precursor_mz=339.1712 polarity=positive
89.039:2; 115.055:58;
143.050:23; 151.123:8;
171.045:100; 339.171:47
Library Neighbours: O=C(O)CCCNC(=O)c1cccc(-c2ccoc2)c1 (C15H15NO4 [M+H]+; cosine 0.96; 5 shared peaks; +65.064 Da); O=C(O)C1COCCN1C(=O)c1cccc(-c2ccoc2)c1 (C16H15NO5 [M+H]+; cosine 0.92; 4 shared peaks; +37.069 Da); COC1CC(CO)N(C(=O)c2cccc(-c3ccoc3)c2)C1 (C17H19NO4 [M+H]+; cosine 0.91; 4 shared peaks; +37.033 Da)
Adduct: [M+H]+
Formula: C20H22N2O3
Fragments: 171.045 C11H7O2+, 151.123 C9H15N2+, 143.050 C10H7O+, 115.055 C9H7+
Smiles: c1(-c2cccc(C(=O)N3CCC(N4CCCC4=O)CC3)c2)ccoc1
Instrument: Bruker timsTOF Pro 2
Collision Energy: stepped 20/40/60 eV
Ccs: 182.9
